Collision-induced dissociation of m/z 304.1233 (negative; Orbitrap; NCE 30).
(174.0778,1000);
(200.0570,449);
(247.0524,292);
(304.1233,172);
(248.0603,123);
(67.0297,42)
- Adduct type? [M-H]-
- What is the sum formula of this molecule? C14H19N5OS
- Annotate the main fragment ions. 248.0603 C10H10N5OS-, 247.0524 C10H9N5OS-, 200.0570 C9H6N5O-, 174.0778 C8H8N5-
- Functional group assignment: amide; thioether; pyridine
- Elucidated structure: Cc1cccc(-c2nc(NC(=O)CSC(C)(C)C)n[nH]2)n1
- What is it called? 2-(tert-butylsulfanyl)-N-[5-(6-methylpyridin-2-yl)-4H-1,2,4-triazol-3-yl]acetamide
